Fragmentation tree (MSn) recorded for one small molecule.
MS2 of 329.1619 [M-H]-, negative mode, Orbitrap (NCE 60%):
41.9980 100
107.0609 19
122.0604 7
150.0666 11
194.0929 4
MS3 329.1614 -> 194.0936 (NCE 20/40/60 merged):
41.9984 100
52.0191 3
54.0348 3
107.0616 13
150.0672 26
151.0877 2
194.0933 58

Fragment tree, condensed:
C17H21N4O3- -(C8H9NO)-> C9H12N3O2-
{"formula": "C17H22N4O3", "smiles": "n1[nH]c2c(c1C(=O)NCc1c(C)cc(C)[nH]c1=O)CC(C)OC2C"}
